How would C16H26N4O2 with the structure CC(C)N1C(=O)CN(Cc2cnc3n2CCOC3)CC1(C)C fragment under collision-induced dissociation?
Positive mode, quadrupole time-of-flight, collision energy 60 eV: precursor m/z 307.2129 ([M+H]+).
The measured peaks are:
LARGE (over 30%)	81.045 [C4H5N2+]	84.081 [C5H10N+]	95.061 [C5H7N2+]	125.071 [C6H9N2O+]
MEDIUM (5 to 30%)	72.081 [C4H10N+]	82.065 [C5H8N+]	109.076 [C6H9N2+]	134.024	137.071 [C7H9N2O+]
SMALL (up to 5%)	68.049 [C4H6N+]	80.049 [C5H6N+]	85.040	107.061 [C6H7N2+]	113.108 [C6H13N2+]
